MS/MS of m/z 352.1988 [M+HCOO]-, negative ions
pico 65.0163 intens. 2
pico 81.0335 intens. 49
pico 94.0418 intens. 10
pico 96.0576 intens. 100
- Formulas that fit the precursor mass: C15H25N5O2 (-0.7 ppm), C14H29NO6 (+3.6 ppm), C13H30N3O3P (-6.1 ppm), C14H30ClN3O2 (-6.7 ppm), C13H24F3N5 (+7.2 ppm); 9 CHNOPSFCl formulas within 10 ppm
- Top-ranked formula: C15H25N5O2
- Identity: 3-(1-methyl-1H-pyrazol-5-yl)-1-[1-(3-methylbutanoyl)piperidin-4-yl]urea
- Which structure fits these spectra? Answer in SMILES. CC(C)CC(=O)N1CCC(NC(=O)Nc2ccnn2C)CC1
- Which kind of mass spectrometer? Bruker timsTOF Pro 2
- CE: 60 eV
- CCS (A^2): 192.1
